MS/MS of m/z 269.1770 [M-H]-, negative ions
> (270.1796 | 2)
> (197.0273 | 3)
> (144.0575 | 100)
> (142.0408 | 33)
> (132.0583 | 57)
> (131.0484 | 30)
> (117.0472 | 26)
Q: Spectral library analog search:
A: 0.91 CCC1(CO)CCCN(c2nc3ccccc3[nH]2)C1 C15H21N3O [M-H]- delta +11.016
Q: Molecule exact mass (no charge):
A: 270.1844
Q: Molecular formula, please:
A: C16H22N4
Q: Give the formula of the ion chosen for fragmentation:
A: C16H21N4-
Q: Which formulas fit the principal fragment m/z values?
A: 144.0575 C8H6N3-; 142.0408 C8H4N3-; 132.0583 C7H6N3-; 131.0484 C7H5N3-; 117.0472 C7H5N2-
Q: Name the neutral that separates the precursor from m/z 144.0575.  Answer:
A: C8H15N
Q: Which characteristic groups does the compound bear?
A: tertiary amine, benzene ring, piperidine, imidazole
Q: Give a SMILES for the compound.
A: C1CC2CN(c3nc4ccccc4[nH]3)CCC2N(C)C1
Q: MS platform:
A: Bruker timsTOF Pro 2
Q: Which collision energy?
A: 60 eV
Q: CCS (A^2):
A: 170.7
